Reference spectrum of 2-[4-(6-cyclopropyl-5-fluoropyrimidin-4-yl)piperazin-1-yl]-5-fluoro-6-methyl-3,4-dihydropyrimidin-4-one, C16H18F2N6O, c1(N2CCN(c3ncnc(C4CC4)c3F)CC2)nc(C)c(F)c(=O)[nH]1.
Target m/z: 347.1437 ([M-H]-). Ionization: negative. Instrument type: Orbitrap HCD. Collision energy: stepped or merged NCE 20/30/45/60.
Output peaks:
+++ (>30%):
152.0622 347.1428
++ (5-30%):
168.0571 194.0725
+ (<5%):
67.0296 90.0343 132.0560
